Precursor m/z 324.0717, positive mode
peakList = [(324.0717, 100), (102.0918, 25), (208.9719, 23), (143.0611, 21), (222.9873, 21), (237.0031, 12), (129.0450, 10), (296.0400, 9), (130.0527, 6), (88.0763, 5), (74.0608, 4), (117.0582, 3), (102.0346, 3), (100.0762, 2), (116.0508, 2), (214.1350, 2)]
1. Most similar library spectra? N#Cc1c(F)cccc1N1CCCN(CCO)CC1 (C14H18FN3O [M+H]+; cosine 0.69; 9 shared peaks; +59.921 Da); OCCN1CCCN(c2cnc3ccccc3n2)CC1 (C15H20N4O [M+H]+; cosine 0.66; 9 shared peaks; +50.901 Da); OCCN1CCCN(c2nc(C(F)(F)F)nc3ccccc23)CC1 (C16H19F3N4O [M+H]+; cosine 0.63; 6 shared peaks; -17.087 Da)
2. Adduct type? [M+H]+
3. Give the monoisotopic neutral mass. 323.0633
4. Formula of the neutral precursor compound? C14H18BrN3O
5. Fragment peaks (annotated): 296.0400 C12H15BrN3O+, 237.0031 C10H10BrN2+, 222.9873 C9H8BrN2+, 208.9719 C8H6BrN2+, 143.0611 C9H7N2+, 130.0527 C8H6N2+, 129.0450 C8H5N2+, 102.0918 C5H12NO+
6. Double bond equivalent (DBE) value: 7
7. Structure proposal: c1(N2CCCN(CCO)CC2)ccc(C#N)cc1Br
8. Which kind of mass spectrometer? Bruker timsTOF Pro 2
9. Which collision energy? 20/40/60 eV combined
10. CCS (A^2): 166.3
